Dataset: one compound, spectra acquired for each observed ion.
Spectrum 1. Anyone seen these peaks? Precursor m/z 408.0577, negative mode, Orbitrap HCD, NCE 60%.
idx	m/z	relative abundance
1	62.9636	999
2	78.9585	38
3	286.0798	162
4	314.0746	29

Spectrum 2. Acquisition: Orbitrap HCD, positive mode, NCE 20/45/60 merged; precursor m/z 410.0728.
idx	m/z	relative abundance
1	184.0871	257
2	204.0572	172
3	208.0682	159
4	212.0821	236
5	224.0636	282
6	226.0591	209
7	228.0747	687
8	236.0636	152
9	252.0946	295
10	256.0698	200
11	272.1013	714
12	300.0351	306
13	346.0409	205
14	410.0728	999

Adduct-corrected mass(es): 409.0650 from 408.0577 as [M-H]-; 409.0655 from 410.0728 as [M+H]+.
Empirical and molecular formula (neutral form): C14H15F3N3O6P. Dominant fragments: from the [M-H]- precursor, 286.0798 C12H11F3N3O2-; 78.9585 O3P-; 62.9636 O2P-. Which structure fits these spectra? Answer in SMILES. O=c1[nH]c2cc(C(F)(F)F)c(N3CCOCC3)cc2n(CP(=O)(O)O)c1=O. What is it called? Fanapanel.
